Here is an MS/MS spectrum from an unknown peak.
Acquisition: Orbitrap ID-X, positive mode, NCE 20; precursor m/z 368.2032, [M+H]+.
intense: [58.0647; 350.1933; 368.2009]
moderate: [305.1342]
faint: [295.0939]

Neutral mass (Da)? 367.1970. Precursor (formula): C23H30NOS+. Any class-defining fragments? 58.0647 = dimethyliminium. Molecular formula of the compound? C23H29NOS. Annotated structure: CN(C)CC1CCCCC1C1(O)c2ccccc2CSc2ccccc21. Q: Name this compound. 11-)2-)(dimethylamino)methyl(cyclohexyl(-6H-benzo)c()1(benzothiepin-11-ol.
